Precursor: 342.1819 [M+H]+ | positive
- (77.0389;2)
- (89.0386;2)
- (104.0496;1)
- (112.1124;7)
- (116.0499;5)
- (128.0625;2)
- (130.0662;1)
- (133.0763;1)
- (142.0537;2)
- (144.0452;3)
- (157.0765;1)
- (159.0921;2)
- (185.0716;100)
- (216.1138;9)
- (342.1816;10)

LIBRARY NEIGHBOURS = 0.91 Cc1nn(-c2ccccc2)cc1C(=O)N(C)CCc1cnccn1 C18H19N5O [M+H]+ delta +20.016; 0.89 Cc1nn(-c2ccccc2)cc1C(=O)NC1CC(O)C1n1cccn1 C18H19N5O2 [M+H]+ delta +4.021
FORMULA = C19H23N3O3
SMILES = N(C)(C(=O)c1cn(-c2ccccc2)nc1C)C1(C(=O)O)CCCCC1
INSTRUMENT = Bruker timsTOF Pro 2
COLLISION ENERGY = stepped 20/40/60 eV
CCS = 186.5
